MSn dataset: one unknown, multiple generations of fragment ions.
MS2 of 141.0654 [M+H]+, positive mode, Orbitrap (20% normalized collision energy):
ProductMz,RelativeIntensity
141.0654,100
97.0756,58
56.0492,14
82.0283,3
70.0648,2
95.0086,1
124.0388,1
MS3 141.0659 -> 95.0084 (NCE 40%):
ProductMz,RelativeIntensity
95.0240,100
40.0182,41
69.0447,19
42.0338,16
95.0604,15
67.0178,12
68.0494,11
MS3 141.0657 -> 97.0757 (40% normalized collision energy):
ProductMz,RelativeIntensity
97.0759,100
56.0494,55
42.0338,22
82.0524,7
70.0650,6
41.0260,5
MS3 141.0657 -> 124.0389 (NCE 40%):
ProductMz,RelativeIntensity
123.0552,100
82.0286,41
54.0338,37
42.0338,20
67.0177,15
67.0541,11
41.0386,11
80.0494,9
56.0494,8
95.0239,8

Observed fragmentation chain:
C6H9N2O2+ -(CO2)-> C5H9N2+
C6H9N2O2+ -(H3N)-> C6H6NO2+
Molecular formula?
C6H8N2O2
Connectivity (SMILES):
Cc1nn(C)cc1C(=O)O
Proper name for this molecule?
1,3-Dimethyl-1H-pyrazole-4-carboxylic acid
